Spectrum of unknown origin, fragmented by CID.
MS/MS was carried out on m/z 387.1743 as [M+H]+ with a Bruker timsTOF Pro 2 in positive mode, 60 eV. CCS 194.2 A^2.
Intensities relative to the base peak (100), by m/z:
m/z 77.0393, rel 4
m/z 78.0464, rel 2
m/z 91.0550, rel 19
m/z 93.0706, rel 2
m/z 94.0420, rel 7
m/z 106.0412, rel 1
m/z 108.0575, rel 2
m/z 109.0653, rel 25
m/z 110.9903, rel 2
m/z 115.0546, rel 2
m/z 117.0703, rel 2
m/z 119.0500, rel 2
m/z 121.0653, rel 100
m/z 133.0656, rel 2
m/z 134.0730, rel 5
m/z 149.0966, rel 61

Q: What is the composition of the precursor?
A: C21H27N2O3S+
Q: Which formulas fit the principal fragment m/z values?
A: 149.0966 C10H13O+, 121.0653 C8H9O+, 109.0653 C7H9O+
Q: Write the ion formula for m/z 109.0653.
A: C7H9O+
Q: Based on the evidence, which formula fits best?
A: C21H26N2O3S
Q: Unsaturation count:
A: 10
Q: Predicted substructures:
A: amide, methoxy, benzene ring, piperidine, thiophene
Q: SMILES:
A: O=C(NC1CCN(C(=O)C(C)(C)c2ccc(OC)cc2)CC1)c1ccsc1
Q: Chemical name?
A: N-{1-[2-(4-methoxyphenyl)-2-methylpropanoyl]piperidin-4-yl}thiophene-3-carboxamide
